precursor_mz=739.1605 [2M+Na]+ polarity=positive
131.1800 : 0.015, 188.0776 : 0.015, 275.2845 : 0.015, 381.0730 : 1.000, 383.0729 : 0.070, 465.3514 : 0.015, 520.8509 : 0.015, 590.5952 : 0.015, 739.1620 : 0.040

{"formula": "C16H20Cl2N2O3", "instrument": "Bruker timsTOF Pro 2", "collision_energy": "20 eV", "ccs": "272.7"}
